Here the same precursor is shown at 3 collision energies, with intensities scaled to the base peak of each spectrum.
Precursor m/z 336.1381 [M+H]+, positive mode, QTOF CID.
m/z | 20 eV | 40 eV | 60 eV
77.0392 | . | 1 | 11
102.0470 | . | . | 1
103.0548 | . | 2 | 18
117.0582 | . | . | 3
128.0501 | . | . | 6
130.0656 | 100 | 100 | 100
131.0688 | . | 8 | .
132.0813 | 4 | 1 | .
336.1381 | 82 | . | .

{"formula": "C16H21N3O3S", "name": "1-[4-(ethanesulfonyl)piperazin-1-yl]-2-(1H-indol-1-yl)ethan-1-one", "smiles": "n1(CC(=O)N2CCN(S(=O)(=O)CC)CC2)ccc2ccccc21"}
